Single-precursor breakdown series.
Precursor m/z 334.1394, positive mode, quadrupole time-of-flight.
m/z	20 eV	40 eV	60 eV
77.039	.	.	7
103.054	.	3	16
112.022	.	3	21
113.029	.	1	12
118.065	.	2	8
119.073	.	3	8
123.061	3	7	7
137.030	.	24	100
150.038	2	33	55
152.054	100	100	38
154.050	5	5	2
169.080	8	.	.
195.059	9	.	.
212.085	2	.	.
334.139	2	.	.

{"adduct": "[M+H]+", "fragments": "150.038 C8H8NS+, 137.030 C7H7NS+, 113.029 C5H7NS+, 112.022 C5H6NS+, 103.054 C8H7+", "formula": "C17H20FN3OS", "smiles": "Cc1csc(C(NC(=O)NC(C)c2ccc(F)cc2)C2CC2)n1"}
